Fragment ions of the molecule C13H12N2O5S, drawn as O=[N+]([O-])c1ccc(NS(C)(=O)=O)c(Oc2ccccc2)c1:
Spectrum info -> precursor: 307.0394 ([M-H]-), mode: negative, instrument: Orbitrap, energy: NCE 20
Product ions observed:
78.9856:94[CH3O2S-] 228.0534:178[C12H8N2O3-] 229.0611:999[C12H9N2O3-] 307.0381:300[C13H11N2O5S-]
